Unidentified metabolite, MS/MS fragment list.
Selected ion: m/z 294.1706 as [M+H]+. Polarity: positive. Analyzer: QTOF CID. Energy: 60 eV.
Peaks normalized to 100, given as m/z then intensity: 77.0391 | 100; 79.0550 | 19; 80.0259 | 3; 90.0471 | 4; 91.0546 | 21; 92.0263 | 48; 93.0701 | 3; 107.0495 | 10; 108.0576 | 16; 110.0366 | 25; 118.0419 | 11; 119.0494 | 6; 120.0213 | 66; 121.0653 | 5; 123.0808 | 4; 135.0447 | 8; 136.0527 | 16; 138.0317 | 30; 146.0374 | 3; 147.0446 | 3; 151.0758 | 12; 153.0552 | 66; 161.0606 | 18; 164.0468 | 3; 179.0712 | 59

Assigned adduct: [M+H]+. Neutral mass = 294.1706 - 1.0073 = 293.1633 Da.
How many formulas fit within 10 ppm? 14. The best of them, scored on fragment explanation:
C16H23NO4 +2.1 ppm, 100%
C11H24ClN5O2 +5.0 ppm, 56%
C9H20FN7O3 +7.4 ppm, 59%
C16H23NO4 is favoured by the fragmentation data (+2.1 ppm; RDBE 6).
Formulas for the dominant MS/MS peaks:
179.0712 C10H11O3+, loss of C6H13NO
153.0552 C8H9O3+, loss of C8H15NO
120.0213 C7H4O2+, loss of C9H20NO2
110.0366 C6H6O2+, loss of C10H18NO2
92.0263 C6H4O+, loss of C10H20NO3
91.0546 C7H7+, loss of C9H17NO4; benzyl/tropylium
77.0391 C6H5+, loss of C10H19NO4; phenyl
Candidate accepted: COc1cc(CNCC2(O)CCCC2)cc2c1OCCO2, C16H23NO4.
